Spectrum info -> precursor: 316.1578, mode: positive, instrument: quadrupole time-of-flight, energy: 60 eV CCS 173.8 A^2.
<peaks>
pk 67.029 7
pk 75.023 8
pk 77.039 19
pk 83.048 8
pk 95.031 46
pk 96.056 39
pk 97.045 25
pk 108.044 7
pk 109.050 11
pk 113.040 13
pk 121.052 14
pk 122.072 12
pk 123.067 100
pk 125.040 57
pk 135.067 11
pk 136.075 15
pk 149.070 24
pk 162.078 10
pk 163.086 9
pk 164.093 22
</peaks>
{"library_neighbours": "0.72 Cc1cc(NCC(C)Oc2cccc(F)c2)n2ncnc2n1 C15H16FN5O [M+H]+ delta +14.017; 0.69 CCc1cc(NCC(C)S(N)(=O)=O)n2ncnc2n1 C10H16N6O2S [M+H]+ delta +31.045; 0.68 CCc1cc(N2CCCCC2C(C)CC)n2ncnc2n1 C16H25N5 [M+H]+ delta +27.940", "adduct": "[M+H]+", "formula": "C16H18FN5O", "precursor_ion": "C16H19FN5O+", "fragments": "164.093 C7H10N5+; 136.075 C8H10NO+; 125.040 C7H6FO+; 97.045 C6H6F+; 77.039 C6H5+", "smiles": "CCc1cc(NC(C)COc2cccc(F)c2)n2ncnc2n1"}
